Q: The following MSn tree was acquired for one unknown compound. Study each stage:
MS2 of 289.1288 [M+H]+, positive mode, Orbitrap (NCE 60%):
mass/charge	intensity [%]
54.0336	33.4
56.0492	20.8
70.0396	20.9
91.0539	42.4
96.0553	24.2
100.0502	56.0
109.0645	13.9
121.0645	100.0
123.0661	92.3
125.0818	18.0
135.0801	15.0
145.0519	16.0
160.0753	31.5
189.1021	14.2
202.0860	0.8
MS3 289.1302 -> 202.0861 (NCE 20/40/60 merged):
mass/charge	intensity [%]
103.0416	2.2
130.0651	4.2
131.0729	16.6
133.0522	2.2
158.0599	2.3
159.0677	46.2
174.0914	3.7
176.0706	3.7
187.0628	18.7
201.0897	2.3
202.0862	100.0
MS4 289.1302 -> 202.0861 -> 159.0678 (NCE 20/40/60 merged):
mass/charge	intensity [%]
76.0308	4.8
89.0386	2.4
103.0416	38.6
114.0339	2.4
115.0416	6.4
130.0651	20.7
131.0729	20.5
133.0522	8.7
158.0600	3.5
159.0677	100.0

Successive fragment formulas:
C14H17N4O3+ -(C2H5N3O)-> C12H12NO2+ -(C2H3O)-> C10H9NO+
FORMULA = C14H16N4O3
SMILES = COc1cccc(C(O)C(=O)N2CCn3cnnc3C2)c1
